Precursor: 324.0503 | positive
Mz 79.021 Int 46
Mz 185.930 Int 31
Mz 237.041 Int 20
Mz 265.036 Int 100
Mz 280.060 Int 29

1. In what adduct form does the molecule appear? [M+H-H2O]+
2. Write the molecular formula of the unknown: C17H11NO7
3. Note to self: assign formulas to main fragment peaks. 280.060 C16H10NO4+, 265.036 C15H7NO4+
4. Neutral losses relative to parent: CO2 (carbon dioxide) to 280.060
5. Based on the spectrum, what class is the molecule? Phenanthrenes and derivatives / Aristolochic acids and derivatives
6. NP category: Alkaloids / Tyrosine alkaloids / Aporphine alkaloids
7. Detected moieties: carboxylic acid, methoxy, nitro, benzene ring
8. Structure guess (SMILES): O(C)c1cccc2c1cc([N+](=O)[O-])c1c(C(=O)O)cc3c(c12)OCO3
9. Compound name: Aristolochic acid
10. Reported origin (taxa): Aristolochia kaempferi, Aristolochia mollissima, Aristolochia manshuriensis, Aristolochia fangchi and others
11. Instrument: Orbitrap ID-X
12. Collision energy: NCE 30
